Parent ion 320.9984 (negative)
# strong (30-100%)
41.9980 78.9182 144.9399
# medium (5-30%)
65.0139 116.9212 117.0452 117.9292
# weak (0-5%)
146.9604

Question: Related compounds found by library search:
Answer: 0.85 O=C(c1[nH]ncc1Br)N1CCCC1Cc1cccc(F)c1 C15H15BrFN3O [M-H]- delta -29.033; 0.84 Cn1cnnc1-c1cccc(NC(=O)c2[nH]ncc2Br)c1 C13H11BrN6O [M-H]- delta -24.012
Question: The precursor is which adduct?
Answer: [M-H]-
Question: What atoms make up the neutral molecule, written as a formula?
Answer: C12H11BrN4O2
Question: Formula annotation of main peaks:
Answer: 144.9399 C3H2BrN2-, 78.9182 Br-, 41.9980 CNO-
Question: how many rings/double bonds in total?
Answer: 9
Question: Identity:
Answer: 4-bromo-N'-(2-methoxybenzylidene)-1H-pyrazole-5-carbohydrazide
Question: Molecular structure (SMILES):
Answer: N(=Cc1ccccc1OC)NC(=O)c1[nH]ncc1Br
Question: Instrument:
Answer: Orbitrap ID-X
Question: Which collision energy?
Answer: 60% (normalized)
